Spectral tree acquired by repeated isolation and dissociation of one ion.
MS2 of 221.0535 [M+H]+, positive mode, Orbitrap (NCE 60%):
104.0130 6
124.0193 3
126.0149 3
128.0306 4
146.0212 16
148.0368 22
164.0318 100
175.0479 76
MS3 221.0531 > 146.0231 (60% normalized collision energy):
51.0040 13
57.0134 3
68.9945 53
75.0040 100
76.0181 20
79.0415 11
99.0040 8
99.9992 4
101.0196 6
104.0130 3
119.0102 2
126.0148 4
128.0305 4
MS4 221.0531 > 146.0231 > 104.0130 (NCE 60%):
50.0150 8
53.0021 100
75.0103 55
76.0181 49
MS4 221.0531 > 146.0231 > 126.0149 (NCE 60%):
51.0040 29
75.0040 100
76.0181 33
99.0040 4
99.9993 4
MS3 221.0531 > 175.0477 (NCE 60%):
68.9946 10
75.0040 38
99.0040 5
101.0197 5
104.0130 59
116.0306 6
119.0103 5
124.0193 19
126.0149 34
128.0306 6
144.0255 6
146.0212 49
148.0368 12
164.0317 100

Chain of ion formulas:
C8H8F3N2O2+ -(CH2O2)-> C7H6F3N2+
1. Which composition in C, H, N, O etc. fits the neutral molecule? C8H7F3N2O2
2. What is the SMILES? O=C(O)CNc1ccc(C(F)(F)F)cn1
